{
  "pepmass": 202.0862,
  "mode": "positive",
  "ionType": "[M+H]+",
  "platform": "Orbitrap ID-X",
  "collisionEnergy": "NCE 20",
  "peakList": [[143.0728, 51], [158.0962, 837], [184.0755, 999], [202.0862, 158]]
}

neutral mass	201.0790
formula	C12H11NO2
fragments	184.0755 C12H10NO+, 158.0962 C11H12N+, 143.0728 C10H9N+
groups	carboxylic acid; benzene ring
smiles	Cn1ccc(C(=O)O)c1-c1ccccc1
